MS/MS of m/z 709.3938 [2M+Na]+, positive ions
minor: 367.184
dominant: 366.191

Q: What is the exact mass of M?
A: 343.2008
Q: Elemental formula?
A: C18H25N5O2
Q: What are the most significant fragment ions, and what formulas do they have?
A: 366.191 C18H25N5NaO2+
Q: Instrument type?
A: Bruker timsTOF Pro 2
Q: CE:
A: 40 eV
Q: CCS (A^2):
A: 268.5
